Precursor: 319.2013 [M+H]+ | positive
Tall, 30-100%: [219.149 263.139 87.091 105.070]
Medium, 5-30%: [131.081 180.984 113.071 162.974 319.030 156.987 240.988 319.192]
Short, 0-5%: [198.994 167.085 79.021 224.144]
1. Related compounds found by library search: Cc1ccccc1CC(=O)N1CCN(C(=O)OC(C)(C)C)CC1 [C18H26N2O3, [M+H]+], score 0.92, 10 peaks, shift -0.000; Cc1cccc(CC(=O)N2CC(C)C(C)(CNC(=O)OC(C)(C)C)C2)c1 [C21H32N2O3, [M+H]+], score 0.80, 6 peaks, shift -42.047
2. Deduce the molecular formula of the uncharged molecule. C18H26N2O3
3. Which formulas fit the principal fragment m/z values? 263.139 C14H19N2O3+; 219.149 C13H19N2O+; 131.081 C5H11N2O2+; 113.071 C5H9N2O+; 105.070 C8H9+; 87.091 C4H11N2+
4. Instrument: Orbitrap ID-X
5. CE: NCE 20%
